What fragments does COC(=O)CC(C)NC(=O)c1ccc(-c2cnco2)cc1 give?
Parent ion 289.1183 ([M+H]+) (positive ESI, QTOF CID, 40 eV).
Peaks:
# +++ [30-100%]
89.0392 172.0403
# ++ [5-30%]
116.0500 117.0341 144.0450
Collision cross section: 168.6
